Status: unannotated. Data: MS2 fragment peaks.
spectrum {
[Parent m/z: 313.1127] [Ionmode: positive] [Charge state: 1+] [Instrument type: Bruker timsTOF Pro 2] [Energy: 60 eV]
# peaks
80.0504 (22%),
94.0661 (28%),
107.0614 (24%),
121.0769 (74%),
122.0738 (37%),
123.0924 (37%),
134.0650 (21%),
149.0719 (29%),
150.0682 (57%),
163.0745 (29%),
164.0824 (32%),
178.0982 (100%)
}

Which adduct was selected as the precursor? [M+H]+. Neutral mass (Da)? 312.1045. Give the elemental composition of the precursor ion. C16H17N4OS+. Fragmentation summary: 178.0982 C9H12N3O+; 164.0824 C8H10N3O+; 163.0745 C8H9N3O+; 149.0719 C8H9N2O+; 123.0924 C7H11N2+; 121.0769 C7H9N2+; 107.0614 C6H7N2+. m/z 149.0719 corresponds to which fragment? C8H9N2O+. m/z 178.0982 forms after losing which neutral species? C7H5NS. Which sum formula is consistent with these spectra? C16H16N4OS. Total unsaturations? 11. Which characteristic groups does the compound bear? tertiary amine, benzene ring, thiazole. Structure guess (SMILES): Cn1nc2c(cc1=O)CN(Cc1nc3ccccc3s1)CC2. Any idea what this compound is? 6-[(1,3-benzothiazol-2-yl)methyl]-2-methyl-2H,3H,5H,6H,7H,8H-pyrido[4,3-c]pyridazin-3-one.
